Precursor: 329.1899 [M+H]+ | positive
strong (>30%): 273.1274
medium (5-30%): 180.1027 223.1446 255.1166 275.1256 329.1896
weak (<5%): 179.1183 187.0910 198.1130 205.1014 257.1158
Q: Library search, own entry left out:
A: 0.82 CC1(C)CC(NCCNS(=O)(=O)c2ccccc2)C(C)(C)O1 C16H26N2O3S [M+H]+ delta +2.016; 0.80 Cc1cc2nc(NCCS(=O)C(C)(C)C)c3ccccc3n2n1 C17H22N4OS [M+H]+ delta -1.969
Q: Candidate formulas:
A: C16H28N2O3S (+1.7 ppm), C15H30ClFO4 (+2.9 ppm), C16H28F4S (-6.6 ppm), C14H27F3N2OS (+9.2 ppm); 35 CHNOPSFCl formulas within 10 ppm
Q: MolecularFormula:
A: C16H28N2O3S
Q: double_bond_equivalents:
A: 4
Q: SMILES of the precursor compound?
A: CC(C)(C)S(=O)CCNC(=O)C1CCCN(C(=O)C2CC2)C1
Q: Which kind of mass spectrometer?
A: Bruker timsTOF Pro 2
Q: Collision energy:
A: 20 eV
Q: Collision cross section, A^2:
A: 173.1
